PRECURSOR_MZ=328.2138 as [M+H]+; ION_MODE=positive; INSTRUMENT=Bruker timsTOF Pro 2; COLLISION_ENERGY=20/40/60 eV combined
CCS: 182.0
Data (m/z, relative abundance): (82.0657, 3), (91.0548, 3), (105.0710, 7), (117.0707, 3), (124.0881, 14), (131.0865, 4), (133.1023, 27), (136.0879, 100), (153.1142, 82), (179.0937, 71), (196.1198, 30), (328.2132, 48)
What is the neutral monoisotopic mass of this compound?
327.2059
Can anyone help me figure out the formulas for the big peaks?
196.1198 C8H14N5O+, 179.0937 C8H11N4O+, 153.1142 C7H13N4+, 136.0879 C7H10N3+, 133.1023 C10H13+
Assign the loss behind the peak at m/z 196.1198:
C10H12
Elemental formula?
C18H25N5O
Library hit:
1-[1-(3,5-dimethylphenyl)ethyl]-3-({5H,6H,7H,8H-[1,2,4]triazolo[4,3-a]pyridin-3-yl}methyl)urea
Top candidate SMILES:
Cc1cc(C)cc(C(C)NC(=O)NCc2nnc3n2CCCC3)c1
